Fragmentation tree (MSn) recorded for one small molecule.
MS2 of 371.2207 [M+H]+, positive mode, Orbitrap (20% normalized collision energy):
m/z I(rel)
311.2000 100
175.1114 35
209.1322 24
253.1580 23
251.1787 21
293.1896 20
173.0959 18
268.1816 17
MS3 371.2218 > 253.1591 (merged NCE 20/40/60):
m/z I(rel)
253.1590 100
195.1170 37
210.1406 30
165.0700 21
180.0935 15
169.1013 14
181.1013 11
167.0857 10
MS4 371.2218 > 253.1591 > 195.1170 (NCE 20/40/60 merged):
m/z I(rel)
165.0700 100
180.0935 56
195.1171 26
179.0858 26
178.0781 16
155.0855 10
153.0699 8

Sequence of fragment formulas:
C23H31O4+ -(C5H10O3)-> C18H21O+ -(C3H6O)-> C15H15+
Formula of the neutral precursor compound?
C23H30O4
SMILES:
CC(=O)OC1(C(C)=O)CCC2C3C=C(C)C4=CC(=O)CCC4C3CCC21C
Q: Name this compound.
Nomegestrol acetate
